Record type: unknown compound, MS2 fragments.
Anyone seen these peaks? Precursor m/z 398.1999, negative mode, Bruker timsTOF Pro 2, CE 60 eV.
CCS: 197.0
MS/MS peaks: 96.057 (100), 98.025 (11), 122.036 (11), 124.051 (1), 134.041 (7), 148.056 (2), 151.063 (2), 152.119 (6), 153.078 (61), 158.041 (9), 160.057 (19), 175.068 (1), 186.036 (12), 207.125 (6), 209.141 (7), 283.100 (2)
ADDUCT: [M-H]-
NEUTRAL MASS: 399.2071
FORMULA: C21H26FN5O2
RDBE: 11
GROUPS: amide; benzene ring; indole; pyrazole; aryl fluoride
SMILES: CC(=O)NC(Cc1c[nH]c2cc(F)ccc12)C(=O)Nc1cc(C)nn1C(C)(C)C
